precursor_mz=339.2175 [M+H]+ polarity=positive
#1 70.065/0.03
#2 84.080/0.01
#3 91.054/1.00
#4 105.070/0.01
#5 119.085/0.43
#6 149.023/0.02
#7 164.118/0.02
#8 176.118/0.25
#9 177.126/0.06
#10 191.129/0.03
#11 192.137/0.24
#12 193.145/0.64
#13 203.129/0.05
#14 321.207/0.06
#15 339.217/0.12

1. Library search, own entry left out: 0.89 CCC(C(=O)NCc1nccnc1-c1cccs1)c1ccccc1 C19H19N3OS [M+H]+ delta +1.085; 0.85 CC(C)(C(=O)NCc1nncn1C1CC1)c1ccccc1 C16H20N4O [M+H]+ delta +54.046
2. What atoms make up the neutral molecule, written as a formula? C20H26N4O
3. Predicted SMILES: c1ccccc1C(CC)C(=O)NCc1cc(C)nc(N2CCCC2)n1
4. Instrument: Orbitrap ID-X
5. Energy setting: NCE 45%
